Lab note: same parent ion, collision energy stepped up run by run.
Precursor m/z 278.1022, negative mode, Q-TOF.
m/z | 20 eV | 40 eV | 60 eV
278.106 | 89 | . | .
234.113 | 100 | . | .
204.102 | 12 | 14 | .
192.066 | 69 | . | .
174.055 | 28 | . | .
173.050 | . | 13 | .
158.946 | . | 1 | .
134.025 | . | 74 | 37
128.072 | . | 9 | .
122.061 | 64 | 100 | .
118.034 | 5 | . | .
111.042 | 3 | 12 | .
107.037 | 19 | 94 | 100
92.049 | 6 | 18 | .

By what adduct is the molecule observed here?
[M-H]-
MS2 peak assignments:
234.113 C13H16NO3-, 204.102 C12H14NO2-, 192.066 C10H10NO3-, 174.055 C10H8NO2-, 173.050 C10H7NO2-, 134.025 C7H4NO2-, 122.061 C7H8NO-, 92.049 C6H6N-
What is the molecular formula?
C14H17NO5
Name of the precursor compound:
2-methoxy-4-(5-methyloxolane-2-amido)benzoic acid
Structure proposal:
C(=O)(O)c1ccc(NC(=O)C2CCC(C)O2)cc1OC
